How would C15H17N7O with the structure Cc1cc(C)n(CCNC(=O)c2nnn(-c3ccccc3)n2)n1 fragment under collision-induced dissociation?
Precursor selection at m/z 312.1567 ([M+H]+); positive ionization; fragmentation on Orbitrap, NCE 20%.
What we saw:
109.076 [134]
166.097 [999]
179.105 [309]
284.151 [291]
312.155 [60]
